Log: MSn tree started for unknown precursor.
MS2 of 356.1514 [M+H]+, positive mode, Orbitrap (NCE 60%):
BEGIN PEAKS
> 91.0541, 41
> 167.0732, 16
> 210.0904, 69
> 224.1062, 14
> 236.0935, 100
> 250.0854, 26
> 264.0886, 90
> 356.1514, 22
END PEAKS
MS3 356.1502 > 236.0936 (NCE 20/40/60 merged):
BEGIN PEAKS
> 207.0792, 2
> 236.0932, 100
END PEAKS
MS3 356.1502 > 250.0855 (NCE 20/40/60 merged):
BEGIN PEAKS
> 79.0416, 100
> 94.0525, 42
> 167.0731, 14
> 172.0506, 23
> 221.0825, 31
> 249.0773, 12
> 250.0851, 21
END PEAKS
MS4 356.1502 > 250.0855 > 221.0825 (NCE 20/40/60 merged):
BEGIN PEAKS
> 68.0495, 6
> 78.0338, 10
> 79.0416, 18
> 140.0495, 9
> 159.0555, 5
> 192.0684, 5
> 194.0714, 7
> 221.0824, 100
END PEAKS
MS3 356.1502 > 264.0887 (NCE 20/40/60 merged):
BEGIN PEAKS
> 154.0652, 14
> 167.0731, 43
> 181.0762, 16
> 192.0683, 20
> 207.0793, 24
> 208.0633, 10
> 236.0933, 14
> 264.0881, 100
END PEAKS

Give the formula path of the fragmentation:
C21H18N5O+ -(C8H8O)-> C13H10N5+
C21H18N5O+ -(C7H8N)-> C14H10N4O+ -(CHO)-> C13H9N4+
C21H18N5O+ -(C7H8)-> C14H10N5O+
{"formula": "C21H17N5O", "smiles": "O=C1Nc2cc3[nH]nc(-c4ccncc4)c3cc2CN1Cc1ccccc1"}
